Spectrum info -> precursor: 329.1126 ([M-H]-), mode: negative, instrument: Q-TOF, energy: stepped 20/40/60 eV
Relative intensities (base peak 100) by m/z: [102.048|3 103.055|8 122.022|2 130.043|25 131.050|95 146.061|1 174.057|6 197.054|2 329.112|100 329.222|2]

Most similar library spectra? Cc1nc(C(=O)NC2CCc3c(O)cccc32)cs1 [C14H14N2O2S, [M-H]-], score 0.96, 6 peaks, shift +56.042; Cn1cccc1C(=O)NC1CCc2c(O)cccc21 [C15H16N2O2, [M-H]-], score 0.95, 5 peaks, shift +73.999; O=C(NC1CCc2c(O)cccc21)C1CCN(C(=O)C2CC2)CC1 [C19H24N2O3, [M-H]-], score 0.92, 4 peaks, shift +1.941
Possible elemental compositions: C12H18F4N2O4 (-1.2 ppm), C15H17F3N2O3 (+2.3 ppm), C13H19F5N2S (+2.9 ppm), C9H20ClFN6O4 (-6.0 ppm); 65 CHNOPSFCl formulas within 10 ppm
Which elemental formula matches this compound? C15H17F3N2O3
Identify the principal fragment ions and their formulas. 174.057 C10H8NO2-, 131.050 C9H7O-, 130.043 C9H6O-, 103.055 C8H7-
Moieties: phenol, methoxy, urea, benzene ring, trifluoromethyl
Candidate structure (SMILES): COC1(C(F)(F)F)CN(C(=O)NC2CCc3c(O)cccc32)C1
